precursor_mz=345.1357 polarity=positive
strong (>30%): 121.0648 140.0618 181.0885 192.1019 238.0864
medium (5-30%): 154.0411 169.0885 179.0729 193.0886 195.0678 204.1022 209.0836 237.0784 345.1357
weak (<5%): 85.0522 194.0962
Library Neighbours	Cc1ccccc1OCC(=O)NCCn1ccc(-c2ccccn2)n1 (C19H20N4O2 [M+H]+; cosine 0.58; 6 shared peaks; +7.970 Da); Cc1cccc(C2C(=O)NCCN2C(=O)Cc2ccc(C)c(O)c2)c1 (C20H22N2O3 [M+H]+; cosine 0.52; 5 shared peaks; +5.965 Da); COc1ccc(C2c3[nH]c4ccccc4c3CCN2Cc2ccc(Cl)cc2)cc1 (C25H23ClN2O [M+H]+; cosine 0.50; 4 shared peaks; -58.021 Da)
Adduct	[M+H]+
Neutral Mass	344.1285
Formula	C17H17FN4O3
Precursor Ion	C17H18FN4O3+
Fragments	237.0784 C10H10FN4O2+; 204.1022 C12H14NO2+; 195.0678 C8H8FN4O+; 192.1019 C11H14NO2+; 181.0885 C8H10FN4+; 169.0885 C7H10FN4+; 140.0618 C6H7FN3+; 121.0648 C8H9O+
Smiles	Cc1ccccc1OCC(=O)N1CCN(c2ncc(F)cn2)C(=O)C1
Name	1-(5-Fluoropyrimidin-2-yl)-4-[2-(2-methylphenoxy)acetyl]piperazin-2-one
Instrument	Orbitrap ID-X
Collision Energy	NCE 30%
